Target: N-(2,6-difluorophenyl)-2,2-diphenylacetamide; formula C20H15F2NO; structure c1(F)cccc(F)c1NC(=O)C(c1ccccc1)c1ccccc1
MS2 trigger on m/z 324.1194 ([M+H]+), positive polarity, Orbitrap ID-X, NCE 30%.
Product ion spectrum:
167.0855[24] "C13H11+" / 218.0778[100] "C13H10F2N+" / 246.0728[9] "C14H10F2NO+" / 324.1198[6] "C20H16F2NO+"
